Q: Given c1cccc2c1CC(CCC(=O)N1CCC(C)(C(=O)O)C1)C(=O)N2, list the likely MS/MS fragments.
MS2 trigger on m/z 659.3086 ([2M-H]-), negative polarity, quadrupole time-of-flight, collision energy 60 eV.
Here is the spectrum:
128.0713 (999); 329.1506 (997); 285.1607 (332); 146.0607 (295); 158.0609 (173); 200.0710 (98); 118.0643 (21)
CCS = 239.9
